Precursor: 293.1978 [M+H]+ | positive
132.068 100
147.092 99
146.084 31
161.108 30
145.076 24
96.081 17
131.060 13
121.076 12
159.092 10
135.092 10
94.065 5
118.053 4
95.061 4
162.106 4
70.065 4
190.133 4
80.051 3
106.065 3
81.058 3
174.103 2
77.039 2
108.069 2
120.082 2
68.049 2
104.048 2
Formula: C15H24N4O2
Fragments: 147.092 C9H11N2+; 146.084 C9H10N2+; 132.068 C8H8N2+
Smiles: CON(C)C(=O)CCN1CCC(c2nccc(C)n2)CC1
Instrument: Bruker timsTOF Pro 2
Collision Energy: 60 eV
Ccs: 172.4
